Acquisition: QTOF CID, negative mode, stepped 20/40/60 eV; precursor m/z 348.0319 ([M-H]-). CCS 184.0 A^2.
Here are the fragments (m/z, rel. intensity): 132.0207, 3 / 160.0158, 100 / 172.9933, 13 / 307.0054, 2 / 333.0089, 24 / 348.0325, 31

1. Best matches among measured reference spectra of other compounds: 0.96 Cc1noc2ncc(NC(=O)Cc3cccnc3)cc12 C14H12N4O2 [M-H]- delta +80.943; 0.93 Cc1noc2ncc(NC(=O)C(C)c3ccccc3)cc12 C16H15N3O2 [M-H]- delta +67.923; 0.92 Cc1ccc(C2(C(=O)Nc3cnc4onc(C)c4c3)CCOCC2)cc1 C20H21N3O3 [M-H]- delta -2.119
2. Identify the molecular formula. C16H13Cl2N3O2
3. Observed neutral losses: CH3 (a methyl radical) to 333.0089
4. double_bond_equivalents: 11
5. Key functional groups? amide, benzene ring, pyridine, aryl chloride
6. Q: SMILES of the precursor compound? c1cc(Cl)c(Cl)cc1C(C)C(=O)Nc1cnc2onc(C)c2c1
